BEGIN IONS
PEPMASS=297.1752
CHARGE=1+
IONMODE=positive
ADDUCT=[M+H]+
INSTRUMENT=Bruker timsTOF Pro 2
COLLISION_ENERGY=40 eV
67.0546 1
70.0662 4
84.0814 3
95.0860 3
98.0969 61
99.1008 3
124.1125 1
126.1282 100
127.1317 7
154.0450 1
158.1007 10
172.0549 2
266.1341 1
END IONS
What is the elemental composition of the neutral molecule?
C14H24N4OS
Annotate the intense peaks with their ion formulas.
158.1007 C8H16NS+; 126.1282 C8H16N+; 98.0969 C6H12N+; 70.0662 C4H8N+
Q: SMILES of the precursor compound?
CN1CCCCC1CCSc1nnc(CO)n1C1CC1
